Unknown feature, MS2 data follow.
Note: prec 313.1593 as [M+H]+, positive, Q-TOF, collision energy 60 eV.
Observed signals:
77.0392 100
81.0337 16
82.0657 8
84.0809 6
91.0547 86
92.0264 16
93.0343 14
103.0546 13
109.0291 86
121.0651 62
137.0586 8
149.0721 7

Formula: C15H24N2O3S
Smiles: c1(OCC)ccc(S(=O)(=O)N2CCCC(N(C)C)C2)cc1
